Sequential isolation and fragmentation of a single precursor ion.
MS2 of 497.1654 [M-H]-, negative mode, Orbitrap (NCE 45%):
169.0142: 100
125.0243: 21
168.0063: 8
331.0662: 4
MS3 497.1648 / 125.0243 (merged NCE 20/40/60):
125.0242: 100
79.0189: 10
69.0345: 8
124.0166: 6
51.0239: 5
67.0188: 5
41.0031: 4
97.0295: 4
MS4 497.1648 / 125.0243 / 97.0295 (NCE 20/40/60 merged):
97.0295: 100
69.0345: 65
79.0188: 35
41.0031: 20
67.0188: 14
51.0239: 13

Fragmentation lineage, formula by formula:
C23H29O12-, minus C17H24O9 gives C6H5O3-, minus CO gives C5H5O2-
Top-ranked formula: C23H30O12. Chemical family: Tannins / Hydrolyzable tannins. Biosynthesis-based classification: Shikimates and Phenylpropanoids / Phenolic acids (C6-C1) / Gallotannins. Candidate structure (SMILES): CC(C)(O)C1CC=C(C(=O)OCC2OC(Oc3cc(C(=O)O)cc(O)c3O)C(O)C(O)C2O)CC1. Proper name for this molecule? cypellocarpin A. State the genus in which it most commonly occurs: Eucalyptus.
